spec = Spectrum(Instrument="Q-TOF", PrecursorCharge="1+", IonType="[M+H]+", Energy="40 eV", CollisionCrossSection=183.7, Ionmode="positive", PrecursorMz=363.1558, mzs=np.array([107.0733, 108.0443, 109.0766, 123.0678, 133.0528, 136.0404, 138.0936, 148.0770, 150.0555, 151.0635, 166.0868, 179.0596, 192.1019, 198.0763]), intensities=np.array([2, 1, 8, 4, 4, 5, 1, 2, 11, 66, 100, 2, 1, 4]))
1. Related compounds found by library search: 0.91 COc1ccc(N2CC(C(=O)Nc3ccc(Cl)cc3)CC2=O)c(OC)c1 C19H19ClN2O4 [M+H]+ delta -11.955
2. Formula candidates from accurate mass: C14H18F4N6O (+1.9 ppm), C18H22N2O6 (+2.0 ppm), C11H25ClF2N6OS (+5.0 ppm); 90 CHNOPSFCl formulas within 10 ppm
3. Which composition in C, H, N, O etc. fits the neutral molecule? C18H22N2O6
4. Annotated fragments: 166.0868 C9H12NO2+; 151.0635 C8H9NO2+; 150.0555 C8H8NO2+; 136.0404 C7H6NO2+; 109.0766 C6H9N2+
5. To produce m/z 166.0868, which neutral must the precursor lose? C9H11NO4
6. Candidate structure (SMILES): COc1ccc(N2CC(C(=O)N3CCCC3C(=O)O)CC2=O)c(OC)c1
